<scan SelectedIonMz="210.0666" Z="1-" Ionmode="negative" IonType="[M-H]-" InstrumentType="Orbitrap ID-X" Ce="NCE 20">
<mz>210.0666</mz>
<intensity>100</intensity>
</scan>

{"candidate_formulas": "C7H9F4N3 (+2.9 ppm), C12H9N3O (-3.2 ppm)", "formula": "C12H9N3O", "precursor_ion": "C12H8N3O-", "rdbe": "10"}
